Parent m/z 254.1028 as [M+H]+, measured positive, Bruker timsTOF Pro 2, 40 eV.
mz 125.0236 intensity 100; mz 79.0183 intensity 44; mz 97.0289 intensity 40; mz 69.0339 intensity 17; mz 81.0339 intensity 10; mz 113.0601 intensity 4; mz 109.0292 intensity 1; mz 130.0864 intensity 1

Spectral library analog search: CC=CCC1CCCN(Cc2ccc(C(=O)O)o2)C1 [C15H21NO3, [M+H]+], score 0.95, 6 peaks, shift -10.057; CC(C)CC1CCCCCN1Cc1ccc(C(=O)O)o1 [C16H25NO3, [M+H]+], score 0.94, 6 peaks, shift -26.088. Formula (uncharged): C12H15NO5. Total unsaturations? 6. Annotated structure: o1c(CNC(=O)CC2CCOC2)ccc1C(=O)O.
